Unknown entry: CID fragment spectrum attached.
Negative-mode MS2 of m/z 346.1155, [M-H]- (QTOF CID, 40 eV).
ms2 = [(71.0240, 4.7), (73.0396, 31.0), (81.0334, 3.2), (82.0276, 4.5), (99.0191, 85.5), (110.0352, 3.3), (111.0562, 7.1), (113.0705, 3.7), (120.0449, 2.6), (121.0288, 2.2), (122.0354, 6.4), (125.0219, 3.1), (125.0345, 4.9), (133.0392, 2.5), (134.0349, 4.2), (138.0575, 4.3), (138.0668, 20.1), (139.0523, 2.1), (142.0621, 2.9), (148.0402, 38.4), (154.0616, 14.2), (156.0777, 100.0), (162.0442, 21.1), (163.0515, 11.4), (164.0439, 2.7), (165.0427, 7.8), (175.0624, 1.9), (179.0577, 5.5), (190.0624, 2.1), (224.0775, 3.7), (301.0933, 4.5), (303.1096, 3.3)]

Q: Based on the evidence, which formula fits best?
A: C15H17N5O5
Q: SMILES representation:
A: Cc1occc1-c1cc(NC(=O)N2CCN(CC(N)=O)C(=O)C2)no1
